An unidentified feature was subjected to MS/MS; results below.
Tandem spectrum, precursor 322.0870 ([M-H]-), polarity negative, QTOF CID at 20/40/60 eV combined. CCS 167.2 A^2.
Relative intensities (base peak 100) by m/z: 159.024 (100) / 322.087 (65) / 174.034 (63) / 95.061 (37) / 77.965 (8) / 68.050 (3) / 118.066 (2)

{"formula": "C14H17N3O4S", "smiles": "Cc1cnn(C)c1S(=O)(=O)NC(Cc1ccccc1)C(=O)O"}
